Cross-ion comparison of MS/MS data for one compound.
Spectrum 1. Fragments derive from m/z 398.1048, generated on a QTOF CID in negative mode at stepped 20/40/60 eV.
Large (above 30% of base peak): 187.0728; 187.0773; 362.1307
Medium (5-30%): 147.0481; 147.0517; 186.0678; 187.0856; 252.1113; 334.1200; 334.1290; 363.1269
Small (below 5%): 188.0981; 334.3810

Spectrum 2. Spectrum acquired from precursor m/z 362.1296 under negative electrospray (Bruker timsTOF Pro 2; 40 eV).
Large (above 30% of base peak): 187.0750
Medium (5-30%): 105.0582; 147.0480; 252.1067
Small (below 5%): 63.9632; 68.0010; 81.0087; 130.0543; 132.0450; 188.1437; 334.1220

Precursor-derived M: 363.1354 from 398.1048 as [M+Cl]-, 363.1369 from 362.1296 as [M-H]-.
Anyone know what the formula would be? C16H21N5O3S. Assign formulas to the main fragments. from the [M-H]- precursor, 252.1067 C13H18NO2S-, 147.0480 C6H11O2S-, 105.0582 C7H7N-. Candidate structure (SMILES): O=C(Cn1cnnn1)Nc1cccc(CS(=O)(=O)C2CCCCC2)c1.
